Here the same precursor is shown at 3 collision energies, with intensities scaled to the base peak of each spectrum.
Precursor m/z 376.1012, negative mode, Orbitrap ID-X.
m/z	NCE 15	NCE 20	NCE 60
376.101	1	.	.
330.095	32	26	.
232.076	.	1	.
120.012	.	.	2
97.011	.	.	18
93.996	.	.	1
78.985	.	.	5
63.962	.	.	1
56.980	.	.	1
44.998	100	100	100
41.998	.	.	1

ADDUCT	[M+HCOO]-
FORMULA	C13H21N3O3S2
SMILES	Cc1csc(C(=O)NCCN2CCN(S(C)(=O)=O)CC2)c1
